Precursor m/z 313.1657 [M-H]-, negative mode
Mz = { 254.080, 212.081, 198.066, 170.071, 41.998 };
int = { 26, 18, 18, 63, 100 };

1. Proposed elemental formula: C17H22N4O2
2. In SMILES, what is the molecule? CCC(C)C(CO)NC(=O)c1cccc(Nc2ncccn2)c1
3. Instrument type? Orbitrap ID-X
4. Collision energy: 45% (normalized)
